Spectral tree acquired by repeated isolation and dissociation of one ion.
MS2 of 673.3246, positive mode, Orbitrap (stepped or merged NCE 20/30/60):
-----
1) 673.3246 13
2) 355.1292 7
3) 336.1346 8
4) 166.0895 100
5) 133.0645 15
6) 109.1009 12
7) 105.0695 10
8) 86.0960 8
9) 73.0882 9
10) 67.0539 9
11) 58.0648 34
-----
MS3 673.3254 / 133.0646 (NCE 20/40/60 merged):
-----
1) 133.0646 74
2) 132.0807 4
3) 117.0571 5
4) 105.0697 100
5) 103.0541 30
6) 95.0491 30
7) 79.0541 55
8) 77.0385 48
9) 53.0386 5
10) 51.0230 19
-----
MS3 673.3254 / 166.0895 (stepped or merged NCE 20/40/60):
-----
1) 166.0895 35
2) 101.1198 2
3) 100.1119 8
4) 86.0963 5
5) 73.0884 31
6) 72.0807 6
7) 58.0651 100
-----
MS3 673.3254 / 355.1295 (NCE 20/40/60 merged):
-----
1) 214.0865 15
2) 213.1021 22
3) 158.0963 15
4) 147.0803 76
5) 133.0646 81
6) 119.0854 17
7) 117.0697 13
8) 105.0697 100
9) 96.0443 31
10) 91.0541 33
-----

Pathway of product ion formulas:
C34H49N4O8S+, minus C28H33N3O6 gives C6H16NO2S+
ADDUCT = [M+H-H2O]+
FORMULA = C34H50N4O9S
CLASS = Phenylpropanoids and polyketides / Macrolide lactams
SMILES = CCN(CC)CCS(=O)(=O)C1CCN2C(=O)c3coc(n3)CC(=O)CC(O)C=C(C)C=CCNC(=O)C=CC(C)C(C(C)C)OC(=O)C12
NAME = Dalfopristin
